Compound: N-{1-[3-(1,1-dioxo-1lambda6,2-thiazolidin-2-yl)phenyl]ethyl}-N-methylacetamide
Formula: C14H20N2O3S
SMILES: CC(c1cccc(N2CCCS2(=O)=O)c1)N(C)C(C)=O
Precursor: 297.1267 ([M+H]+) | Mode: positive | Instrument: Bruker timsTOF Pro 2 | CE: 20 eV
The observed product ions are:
1) m=74.0601 i=29 (C3H8NO+)
2) m=132.0813 i=9 (C9H10N+)
3) m=224.0746 i=100 (C11H14NO2S+)
4) m=226.0725 i=7
5) m=297.1269 i=15 (C14H21N2O3S+)
